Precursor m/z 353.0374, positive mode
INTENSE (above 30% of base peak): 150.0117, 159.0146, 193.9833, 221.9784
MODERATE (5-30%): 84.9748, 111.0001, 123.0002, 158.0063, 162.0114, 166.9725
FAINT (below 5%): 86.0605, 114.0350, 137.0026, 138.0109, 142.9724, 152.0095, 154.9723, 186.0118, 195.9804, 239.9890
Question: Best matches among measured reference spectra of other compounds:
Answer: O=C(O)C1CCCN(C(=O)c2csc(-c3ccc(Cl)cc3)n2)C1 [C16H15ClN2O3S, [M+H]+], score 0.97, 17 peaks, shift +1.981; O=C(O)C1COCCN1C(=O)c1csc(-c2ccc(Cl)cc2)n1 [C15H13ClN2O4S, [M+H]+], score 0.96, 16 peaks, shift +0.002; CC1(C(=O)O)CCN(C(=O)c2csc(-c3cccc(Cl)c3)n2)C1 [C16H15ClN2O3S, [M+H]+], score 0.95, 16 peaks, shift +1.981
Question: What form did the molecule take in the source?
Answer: [M+H]+
Question: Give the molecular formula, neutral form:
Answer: C15H13ClN2O4S
Question: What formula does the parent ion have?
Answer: C15H14ClN2O4S+
Question: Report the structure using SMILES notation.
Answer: O=C(O)C1CN(C(=O)c2csc(-c3ccc(Cl)cc3)n2)CCO1
Question: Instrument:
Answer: Bruker timsTOF Pro 2
Question: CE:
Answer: 60 eV
Question: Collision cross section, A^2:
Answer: 177.1
